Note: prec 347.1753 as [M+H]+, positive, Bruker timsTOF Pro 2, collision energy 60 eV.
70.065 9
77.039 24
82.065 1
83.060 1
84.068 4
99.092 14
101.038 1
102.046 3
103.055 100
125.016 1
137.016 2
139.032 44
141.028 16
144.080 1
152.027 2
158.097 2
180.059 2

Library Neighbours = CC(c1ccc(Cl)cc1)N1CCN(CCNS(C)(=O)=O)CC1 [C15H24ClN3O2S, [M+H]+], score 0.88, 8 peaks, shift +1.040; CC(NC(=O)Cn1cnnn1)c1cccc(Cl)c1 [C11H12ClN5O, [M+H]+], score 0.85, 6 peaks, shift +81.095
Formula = C17H23ClN6
Fragments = 139.032 C8H8Cl+, 103.055 C8H7+, 99.092 C5H11N2+, 77.039 C6H5+, 70.065 C4H8N+
Smiles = CC(c1ccccc1Cl)N1CCN(Cc2nnnn2C2CC2)CC1
